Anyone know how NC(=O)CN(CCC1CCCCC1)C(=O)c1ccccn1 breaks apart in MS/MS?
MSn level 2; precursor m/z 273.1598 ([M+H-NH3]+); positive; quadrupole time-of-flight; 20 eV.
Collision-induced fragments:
strong (>30%): 245.1652 [C15H21N2O+] 149.0715 [C8H9N2O+]
medium (5-30%): 273.1614 [C16H21N2O2+] 137.0713 [C7H9N2O+] 106.0290 [C6H4NO+]
weak (<5%): 119.0611 [C7H7N2+] 109.1016 [C8H13+] 78.0345 [C5H4N+]
CCS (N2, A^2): 165.6
